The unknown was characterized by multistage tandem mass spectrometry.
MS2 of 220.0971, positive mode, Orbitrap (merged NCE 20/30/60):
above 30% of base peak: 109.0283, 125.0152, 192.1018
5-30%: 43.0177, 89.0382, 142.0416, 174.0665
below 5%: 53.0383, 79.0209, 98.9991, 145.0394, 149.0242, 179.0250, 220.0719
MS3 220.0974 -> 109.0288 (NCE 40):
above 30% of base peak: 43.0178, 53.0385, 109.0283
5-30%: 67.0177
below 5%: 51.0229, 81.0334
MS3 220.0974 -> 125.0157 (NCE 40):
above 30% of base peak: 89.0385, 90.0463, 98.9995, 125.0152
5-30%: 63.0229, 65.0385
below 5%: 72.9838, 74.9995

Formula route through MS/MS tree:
C12H14NO3+ -(C6H9NO)-> C6H5O2+
{"adduct": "[M+H-H2O]+", "formula": "C12H15NO4", "smiles": "Cc1occc1C(=O)NC1(C(=O)O)CCCC1"}
